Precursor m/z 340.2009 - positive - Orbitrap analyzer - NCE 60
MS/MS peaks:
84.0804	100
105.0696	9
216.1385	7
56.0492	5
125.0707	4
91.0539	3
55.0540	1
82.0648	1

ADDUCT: [M+H]+
CANDIDATE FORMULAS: C15H26ClN7 (-0.6 ppm), C13H30FN5S2 (+2.8 ppm), C20H25N3O2 (-3.1 ppm), C14H30ClN3O4 (+3.4 ppm), C13H30N3O5P (+3.9 ppm); 14 CHNOPSFCl formulas within 5 ppm
FORMULA: C20H25N3O2
FRAGMENTS: 216.1385 C14H18NO+, 125.0707 C6H9N2O+, 105.0696 C8H9+, 91.0539 C7H7+, 84.0804 C5H10N+, 56.0492 C3H6N+
DIAGNOSTIC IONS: 91.0539 = benzyl/tropylium; 84.0804 = tetrahydropyridinium (piperidine type)
SMILES: c1ccccc1CCC(=O)N1CCCC(Oc2nc(C)cc(C)n2)C1
